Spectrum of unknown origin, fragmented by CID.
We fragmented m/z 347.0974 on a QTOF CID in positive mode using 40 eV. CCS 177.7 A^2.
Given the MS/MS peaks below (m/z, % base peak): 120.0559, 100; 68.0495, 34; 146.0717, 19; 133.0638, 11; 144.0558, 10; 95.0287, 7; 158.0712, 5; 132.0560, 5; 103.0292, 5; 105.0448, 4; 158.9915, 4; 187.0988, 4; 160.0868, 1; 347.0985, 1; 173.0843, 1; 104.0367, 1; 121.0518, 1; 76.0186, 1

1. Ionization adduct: [M+H]+
2. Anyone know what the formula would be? C16H15FN4O2S
3. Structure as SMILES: S(=O)(=O)(c1ccc(F)cc1)N1CCN(c2cc(C#N)ccn2)CC1
